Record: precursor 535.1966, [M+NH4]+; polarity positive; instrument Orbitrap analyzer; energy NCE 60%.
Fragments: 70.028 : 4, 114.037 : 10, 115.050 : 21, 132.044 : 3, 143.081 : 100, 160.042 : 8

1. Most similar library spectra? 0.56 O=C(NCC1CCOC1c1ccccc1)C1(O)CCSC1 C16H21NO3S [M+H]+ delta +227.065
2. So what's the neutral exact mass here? 517.1631
3. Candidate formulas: C23H27N5O7S (-0.7 ppm), C16H24F5N9O3S (-2.9 ppm), C16H31Cl2FN9O3P (-4.0 ppm); 211 CHNOPSFCl formulas within 5 ppm
4. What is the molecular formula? C23H27N5O7S
5. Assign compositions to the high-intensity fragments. 143.081 C6H11N2O2+; 115.050 C4H7N2O2+; 114.037 C5H8NS+
6. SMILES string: O=C(NC(C(=O)NC1C(=O)N2C1SC(C)(C)C2C(=O)O)c1ccccc1)N1CCN(CC)C(=O)C1=O
7. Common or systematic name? piperacillin
